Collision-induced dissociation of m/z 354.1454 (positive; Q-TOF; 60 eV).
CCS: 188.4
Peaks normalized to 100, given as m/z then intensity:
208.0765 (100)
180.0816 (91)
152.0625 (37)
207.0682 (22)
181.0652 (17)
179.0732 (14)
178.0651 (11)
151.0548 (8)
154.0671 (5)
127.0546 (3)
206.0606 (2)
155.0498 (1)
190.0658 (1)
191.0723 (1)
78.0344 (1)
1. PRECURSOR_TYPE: [M+H]+
2. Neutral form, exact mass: 353.1376
3. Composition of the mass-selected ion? C19H20N3O4+
4. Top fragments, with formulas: 208.0765 C14H10NO+; 207.0682 C14H9NO+; 180.0816 C13H10N+; 179.0732 C13H9N+; 178.0651 C13H8N+
5. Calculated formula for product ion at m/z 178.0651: C13H8N+
6. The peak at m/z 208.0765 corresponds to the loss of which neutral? C5H10N2O3
7. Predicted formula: C19H19N3O4
8. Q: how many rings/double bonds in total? 12
9. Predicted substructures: amide; carbamate; benzene ring; pyridine; furan
10. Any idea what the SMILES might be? CCOC(=O)NCC(=O)NC(c1cccnc1)c1cc2ccccc2o1
